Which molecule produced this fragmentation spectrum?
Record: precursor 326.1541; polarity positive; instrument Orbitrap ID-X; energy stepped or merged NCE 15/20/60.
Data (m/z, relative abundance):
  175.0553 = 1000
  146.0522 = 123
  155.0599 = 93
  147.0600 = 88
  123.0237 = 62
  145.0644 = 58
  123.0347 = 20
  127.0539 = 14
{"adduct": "[M+H]+", "neutral_mass": "325.1478", "fragments": "175.0553 C11H8FO+, 147.0600 C10H8F+, 146.0522 C10H7F+, 145.0644 C10H9O+", "formula": "C20H20FNO2", "rdbe": "11", "smiles": "c1ccc(C(O)C(C)NCc2ccc(-c3ccc(F)cc3)o2)cc1"}
